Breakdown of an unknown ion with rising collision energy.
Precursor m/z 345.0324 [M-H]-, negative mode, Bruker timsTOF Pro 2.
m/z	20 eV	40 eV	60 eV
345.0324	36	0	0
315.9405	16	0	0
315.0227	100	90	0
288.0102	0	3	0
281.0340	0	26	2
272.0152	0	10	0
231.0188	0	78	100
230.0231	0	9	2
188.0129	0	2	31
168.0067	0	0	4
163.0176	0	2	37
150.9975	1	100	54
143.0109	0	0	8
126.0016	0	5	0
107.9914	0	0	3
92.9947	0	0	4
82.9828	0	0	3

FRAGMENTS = 315.0227 C13H7F4N2OS-; 188.0129 C8H2F4N-; 163.0176 C7H3F4-; 150.9975 C6H3N2OS-
FORMULA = C14H10F4N2O2S
NAME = 4-fluoro-N-{4H,6H,7H-pyrano[4,3-d][1,3]thiazol-2-yl}-3-(trifluoromethyl)benzamide
SMILES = O=C(Nc1nc2c(s1)COCC2)c1ccc(F)c(C(F)(F)F)c1
